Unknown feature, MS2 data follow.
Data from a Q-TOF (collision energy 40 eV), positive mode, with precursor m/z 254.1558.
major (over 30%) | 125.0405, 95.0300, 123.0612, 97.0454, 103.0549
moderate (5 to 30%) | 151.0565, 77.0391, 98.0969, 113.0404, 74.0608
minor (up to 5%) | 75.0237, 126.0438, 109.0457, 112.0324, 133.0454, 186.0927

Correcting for [M+H]+, the parent compound comes out at 254.1558 - 1.0073 = 253.1485 Da.
Exam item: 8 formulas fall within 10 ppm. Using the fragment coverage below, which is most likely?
C14H20FNO2 +2.8 ppm, 97%
C9H21ClFN5 +6.2 ppm, 33%
C17H19NO +7.3 ppm, 52%
C7H17F2N7O +8.9 ppm, 38%
C9H23N3O3S +9.9 ppm, 55%
Only C14H20FNO2 explains m/z 95.0300, assigning it to C6H4F+; C9H23N3O3S does not.
Formula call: C14H20FNO2 | +2.8 ppm | RDBE 5
Fragment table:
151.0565 C9H8FO+, loss of C5H13NO
125.0405 C7H6FO+, loss of C7H15NO
123.0612 C8H8F+, loss of C6H13NO2
98.0969 C6H12N+, loss of C8H9FO2
97.0454 C6H6F+, loss of C8H15NO2
95.0300 C6H4F+, loss of C8H17NO2
77.0391 C6H5+, loss of C8H16FNO2; phenyl
Cleavage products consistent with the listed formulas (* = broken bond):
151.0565 *CC(*)COc1ccc(F)cc1
125.0405 *COc1ccc(F)cc1
98.0969 *CNC1CCCC1
97.0454 *c1ccc(F)cc1
The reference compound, OC(CNC1CCCC1)COc1ccc(F)cc1, has the formula C14H20FNO2.
